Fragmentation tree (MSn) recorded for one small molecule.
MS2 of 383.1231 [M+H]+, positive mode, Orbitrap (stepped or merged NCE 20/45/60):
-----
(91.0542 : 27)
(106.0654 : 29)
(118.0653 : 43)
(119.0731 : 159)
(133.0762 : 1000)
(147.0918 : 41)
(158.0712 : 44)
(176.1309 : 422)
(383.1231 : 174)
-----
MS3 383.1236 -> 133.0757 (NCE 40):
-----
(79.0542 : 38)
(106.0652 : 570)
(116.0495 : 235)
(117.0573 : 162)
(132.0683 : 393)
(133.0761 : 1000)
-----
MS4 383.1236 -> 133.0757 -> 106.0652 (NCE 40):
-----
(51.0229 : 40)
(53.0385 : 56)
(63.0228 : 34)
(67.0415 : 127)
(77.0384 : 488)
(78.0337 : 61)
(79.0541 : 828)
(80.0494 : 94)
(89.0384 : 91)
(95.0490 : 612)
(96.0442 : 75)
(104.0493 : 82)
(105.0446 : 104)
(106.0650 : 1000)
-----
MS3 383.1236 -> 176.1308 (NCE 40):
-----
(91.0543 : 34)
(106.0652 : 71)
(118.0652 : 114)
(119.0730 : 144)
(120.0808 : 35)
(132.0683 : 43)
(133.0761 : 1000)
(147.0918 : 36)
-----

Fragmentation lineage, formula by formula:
C18H21F2N2O3S+ -(C10H12F2O3S)-> C8H9N2+ -(CHN)-> C7H8N+
C18H21F2N2O3S+ -(C7H5F2O3S)-> C11H16N2+
{"formula": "C18H20F2N2O3S", "smiles": "CCCN1Cc2cccc(NS(=O)(=O)c3ccccc3OC(F)F)c2C1"}
